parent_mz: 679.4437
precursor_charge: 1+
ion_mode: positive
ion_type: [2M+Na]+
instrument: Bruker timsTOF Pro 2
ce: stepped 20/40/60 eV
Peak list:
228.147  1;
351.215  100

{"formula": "C19H28N4O", "fragments": "351.215 C19H28N4NaO+", "smiles": "CN(Cc1cccnc1)CC1CCN(C(=O)NC2C=CCCC2)C1"}
